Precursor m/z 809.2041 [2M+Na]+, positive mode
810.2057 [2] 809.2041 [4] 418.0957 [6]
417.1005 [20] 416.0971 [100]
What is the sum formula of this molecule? C19H23NO4S2
Peak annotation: 416.0971 C19H23NNaO4S2+
MS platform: Bruker timsTOF Pro 2
Which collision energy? 20 eV
CCS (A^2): 274.7
